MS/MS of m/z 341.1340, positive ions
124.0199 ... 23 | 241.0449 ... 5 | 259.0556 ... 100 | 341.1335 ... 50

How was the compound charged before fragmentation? [M+H]+. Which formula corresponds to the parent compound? C16H21FN2O3S. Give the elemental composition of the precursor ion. C16H22FN2O3S+. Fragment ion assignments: 259.0556 C10H12FN2O3S+; 241.0449 C10H10FN2O2S+; 124.0199 C6H3FNO+. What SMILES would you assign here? O=C(c1cncc(F)c1)N(C1CCCCC1)C1CCS(=O)(=O)C1. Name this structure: N-cyclohexyl-N-(1,1-dioxo-1lambda6-thiolan-3-yl)-5-fluoropyridine-3-carboxamide. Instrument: Bruker timsTOF Pro 2. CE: 20 eV. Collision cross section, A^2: 180.9.
